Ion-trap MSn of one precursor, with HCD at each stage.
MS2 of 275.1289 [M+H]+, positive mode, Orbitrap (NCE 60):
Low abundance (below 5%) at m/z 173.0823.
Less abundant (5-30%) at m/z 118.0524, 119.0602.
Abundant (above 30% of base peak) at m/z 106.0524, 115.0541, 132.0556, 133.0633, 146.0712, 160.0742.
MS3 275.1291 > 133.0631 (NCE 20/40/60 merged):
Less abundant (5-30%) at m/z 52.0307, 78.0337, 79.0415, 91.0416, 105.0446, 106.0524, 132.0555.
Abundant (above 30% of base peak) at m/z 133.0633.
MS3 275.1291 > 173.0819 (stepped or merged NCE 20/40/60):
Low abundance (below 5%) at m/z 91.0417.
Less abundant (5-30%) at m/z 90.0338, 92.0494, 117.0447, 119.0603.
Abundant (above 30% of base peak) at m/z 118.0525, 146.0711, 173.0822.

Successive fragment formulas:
C17H15N4+ -(C8H6)-> C9H9N4+
Which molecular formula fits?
C17H14N4
Which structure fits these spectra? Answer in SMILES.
c1ncnn1-c1ccc(NCC#Cc2ccccc2)cc1
